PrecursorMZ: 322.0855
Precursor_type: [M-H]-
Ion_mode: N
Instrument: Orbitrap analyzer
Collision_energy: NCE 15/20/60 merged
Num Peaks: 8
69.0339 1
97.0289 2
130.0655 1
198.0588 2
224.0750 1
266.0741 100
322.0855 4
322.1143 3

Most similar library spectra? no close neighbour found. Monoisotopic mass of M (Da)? 323.0938. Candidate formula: C17H14ClN5. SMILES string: Cc1ccc(C2C=C(c3ccc(Cl)cc3)Nc3nnnn32)cc1.
